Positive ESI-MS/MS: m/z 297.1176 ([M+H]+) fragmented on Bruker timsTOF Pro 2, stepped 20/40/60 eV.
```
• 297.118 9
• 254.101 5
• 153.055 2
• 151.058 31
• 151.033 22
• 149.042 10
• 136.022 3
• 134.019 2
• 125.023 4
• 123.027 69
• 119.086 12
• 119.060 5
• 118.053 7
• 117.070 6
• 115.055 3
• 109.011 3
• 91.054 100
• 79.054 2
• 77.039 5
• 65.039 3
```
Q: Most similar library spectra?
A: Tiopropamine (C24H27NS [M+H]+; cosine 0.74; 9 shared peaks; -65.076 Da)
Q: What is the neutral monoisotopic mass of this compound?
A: 296.1096
Q: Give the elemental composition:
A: C16H16N4S
Q: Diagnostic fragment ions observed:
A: 91.054 = benzyl/tropylium, 77.039 = phenyl
Q: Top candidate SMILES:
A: c1cccc(-n2nnnc2SCCCc2ccccc2)c1
